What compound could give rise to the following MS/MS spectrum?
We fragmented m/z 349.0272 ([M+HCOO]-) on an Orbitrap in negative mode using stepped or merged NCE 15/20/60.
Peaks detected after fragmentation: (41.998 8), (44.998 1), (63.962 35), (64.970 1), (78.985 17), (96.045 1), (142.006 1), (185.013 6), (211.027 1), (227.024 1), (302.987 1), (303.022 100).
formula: C11H13ClN2O4S
smiles: c1c(C(=O)NC2CCS(=O)(=O)C2)cnc(OC)c1Cl
